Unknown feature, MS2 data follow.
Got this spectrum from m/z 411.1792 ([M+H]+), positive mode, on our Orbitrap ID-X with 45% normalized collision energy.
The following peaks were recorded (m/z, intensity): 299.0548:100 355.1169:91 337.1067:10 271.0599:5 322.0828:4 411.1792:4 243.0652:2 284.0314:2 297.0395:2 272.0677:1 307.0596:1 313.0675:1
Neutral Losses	C4H8 (butene) to 355.1169
Formula	C24H26O6
Groups	phenol; methoxy; benzene ring; prenyl
Smiles	O=c1c2c(O)c3c(cc2oc2cc(O)c(OC)c(CC=C(C)C)c12)OC(C)(C)CC3
Name	3-isomangostin
